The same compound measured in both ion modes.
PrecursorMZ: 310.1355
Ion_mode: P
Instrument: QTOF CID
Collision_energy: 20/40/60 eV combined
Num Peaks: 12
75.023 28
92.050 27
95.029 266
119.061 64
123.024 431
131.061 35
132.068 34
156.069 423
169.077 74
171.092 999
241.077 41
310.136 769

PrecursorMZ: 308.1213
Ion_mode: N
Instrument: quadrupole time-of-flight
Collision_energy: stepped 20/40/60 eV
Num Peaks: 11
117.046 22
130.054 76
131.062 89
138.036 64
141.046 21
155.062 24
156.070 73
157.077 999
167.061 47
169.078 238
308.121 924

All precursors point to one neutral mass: 309.1282 from 310.1355 as [M+H]+; 309.1286 from 308.1213 as [M-H]-.
{"formula": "C18H16FN3O", "fragments": "from the [M-H]- precursor, 167.061 C11H7N2-, 157.077 C10H9N2-, 138.036 C7H5FNO-, 131.062 C8H7N2-, 130.054 C8H6N2-", "smiles": "O=C(c1cccc(F)c1)N1CCCC1c1nc2ccccc2[nH]1"}
